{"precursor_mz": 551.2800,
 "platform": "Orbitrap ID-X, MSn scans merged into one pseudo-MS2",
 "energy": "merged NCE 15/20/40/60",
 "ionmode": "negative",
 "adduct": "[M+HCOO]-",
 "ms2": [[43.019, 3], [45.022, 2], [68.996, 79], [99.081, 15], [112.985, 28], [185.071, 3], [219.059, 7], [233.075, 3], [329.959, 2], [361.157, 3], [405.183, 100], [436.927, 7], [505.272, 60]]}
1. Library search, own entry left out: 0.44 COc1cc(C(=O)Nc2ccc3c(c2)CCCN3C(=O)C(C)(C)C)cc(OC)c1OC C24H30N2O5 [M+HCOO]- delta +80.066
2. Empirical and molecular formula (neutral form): C27H42N2O5S
3. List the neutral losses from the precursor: CH2O2 (formic acid from the adduct) to 505.272
4. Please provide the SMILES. CC(=Cc1csc(C)n1)C1CC2OC2(C)CCCC(C)C(O)C(C)C(=O)C(C)(C)C(O)CC(=O)N1
5. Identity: Ixabepilone
